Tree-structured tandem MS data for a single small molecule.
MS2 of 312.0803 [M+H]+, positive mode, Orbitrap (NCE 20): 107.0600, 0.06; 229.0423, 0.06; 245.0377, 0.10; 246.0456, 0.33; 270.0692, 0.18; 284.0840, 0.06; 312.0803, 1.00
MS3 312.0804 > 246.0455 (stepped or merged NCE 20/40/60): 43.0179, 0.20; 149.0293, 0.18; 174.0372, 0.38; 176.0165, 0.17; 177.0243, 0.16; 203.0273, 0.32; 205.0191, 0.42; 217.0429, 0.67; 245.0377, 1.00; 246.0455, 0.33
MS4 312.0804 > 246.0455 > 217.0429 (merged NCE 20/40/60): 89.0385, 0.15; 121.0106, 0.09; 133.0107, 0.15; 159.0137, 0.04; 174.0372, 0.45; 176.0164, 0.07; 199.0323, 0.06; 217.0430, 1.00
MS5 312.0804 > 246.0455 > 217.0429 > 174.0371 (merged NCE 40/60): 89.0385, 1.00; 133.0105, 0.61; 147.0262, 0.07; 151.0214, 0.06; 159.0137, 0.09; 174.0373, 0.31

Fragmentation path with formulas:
C16H14N3O2S+ -(C4H4N)-> C12H10N2O2S+ -(CHO)-> C11H9N2OS+ -(CHNO)-> C10H8NS+
Formula: C16H13N3O2S
Class: Thienopyrimidines
Name: 2-methyl-5-(5-methyl-2-furanyl)-3-(1-pyrrolyl)-4-thieno[2,3-d]pyrimidinone
Smiles: Cc1ccc(-c2csc3nc(C)n(-n4cccc4)c(=O)c23)o1
